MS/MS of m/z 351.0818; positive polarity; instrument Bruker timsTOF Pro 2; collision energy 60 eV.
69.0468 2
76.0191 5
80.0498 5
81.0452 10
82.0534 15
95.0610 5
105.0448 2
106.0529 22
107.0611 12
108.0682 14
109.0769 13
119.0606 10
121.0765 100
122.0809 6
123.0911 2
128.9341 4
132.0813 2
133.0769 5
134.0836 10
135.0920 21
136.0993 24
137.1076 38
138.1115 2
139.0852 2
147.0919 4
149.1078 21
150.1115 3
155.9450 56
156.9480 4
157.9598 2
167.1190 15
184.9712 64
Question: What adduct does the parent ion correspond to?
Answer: [M+H]+
Question: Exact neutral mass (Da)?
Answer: 350.0742
Question: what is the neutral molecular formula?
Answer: C15H19BrN4O
Question: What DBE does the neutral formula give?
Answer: 8
Question: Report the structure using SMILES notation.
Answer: N(CC1CCOC1c1nccn1CC)c1cncc(Br)c1
